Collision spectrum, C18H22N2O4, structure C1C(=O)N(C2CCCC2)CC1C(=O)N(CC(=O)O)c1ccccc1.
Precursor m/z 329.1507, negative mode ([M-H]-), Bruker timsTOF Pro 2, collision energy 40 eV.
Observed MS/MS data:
- s [above 30% of base peak]: 152.108 [C9H14NO-], 180.103 [C10H14NO2-], 150.056 [C8H8NO2-], 196.097 [C10H14NO3-], 106.066 [C7H8N-], 165.079 [C9H11NO2-]
- m [5-30%]: 158.061 [C10H8NO-], 174.092 [C11H12NO-], 146.098 [C10H12N-], 178.087 [C10H12NO2-], 144.081 [C10H10N-], 159.068
CCS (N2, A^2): 185.3
